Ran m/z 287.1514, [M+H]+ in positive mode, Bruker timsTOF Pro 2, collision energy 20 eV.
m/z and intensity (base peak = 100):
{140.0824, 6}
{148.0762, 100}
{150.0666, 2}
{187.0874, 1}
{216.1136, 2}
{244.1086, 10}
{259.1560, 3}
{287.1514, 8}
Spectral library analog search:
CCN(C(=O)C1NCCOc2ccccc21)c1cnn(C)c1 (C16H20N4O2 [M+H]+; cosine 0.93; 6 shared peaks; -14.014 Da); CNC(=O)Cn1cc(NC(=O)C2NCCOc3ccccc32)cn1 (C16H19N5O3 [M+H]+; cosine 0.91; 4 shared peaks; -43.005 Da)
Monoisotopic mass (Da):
286.1430
Formulas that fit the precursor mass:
C8H18N10S (+1.6 ppm), C15H18N4O2 (+4.0 ppm), C11H23FO7 (+4.7 ppm); 23 CHNOPSFCl formulas within 10 ppm
Assigned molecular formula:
C15H18N4O2
Formula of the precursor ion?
C15H19N4O2+
What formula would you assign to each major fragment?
259.1560 C14H19N4O+; 244.1086 C13H14N3O2+; 148.0762 C9H10NO+; 140.0824 C6H10N3O+
RDB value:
9
Propose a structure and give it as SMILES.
C1(C(=O)N(C)c2cnn(C)c2)NCCOc2ccccc21
